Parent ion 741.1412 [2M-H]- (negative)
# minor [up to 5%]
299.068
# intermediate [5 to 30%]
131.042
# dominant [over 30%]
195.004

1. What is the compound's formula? C15H15F2N3O4S
2. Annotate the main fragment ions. 195.004 C5H5F2N2O2S-, 131.042 C5H5F2N2-
3. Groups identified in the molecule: carboxylic acid; aniline nitrogen; sulfonamide; benzene ring; pyrazole
4. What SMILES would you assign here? c12ccccc1C(C(=O)O)CCN2S(=O)(=O)c1cnn(CC(F)F)c1
5. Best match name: 1-{[1-(2,2-difluoroethyl)-1H-pyrazol-4-yl]sulfonyl}-1,2,3,4-tetrahydroquinoline-4-carboxylic acid
6. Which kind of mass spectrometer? Bruker timsTOF Pro 2
7. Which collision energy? 60 eV
8. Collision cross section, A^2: 240.1
